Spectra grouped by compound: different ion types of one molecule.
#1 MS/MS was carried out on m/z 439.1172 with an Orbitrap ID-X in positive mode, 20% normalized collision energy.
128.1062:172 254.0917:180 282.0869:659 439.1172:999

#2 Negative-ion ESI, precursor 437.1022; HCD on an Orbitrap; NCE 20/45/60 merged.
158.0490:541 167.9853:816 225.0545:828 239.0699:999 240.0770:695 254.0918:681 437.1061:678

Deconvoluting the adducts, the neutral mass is 438.1099 from 439.1172 as [M+H]+; 438.1095 from 437.1022 as [M-H]-.
Formula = C22H19ClN4O4
Fragments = from the [M+H]+ precursor, 282.0869 C15H12N3O3+, 254.0917 C14H12N3O2+
Smiles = COc1ccc(-c2cc3c(=O)n(CC(=O)Nc4cc(Cl)ccc4OC)ccn3n2)cc1
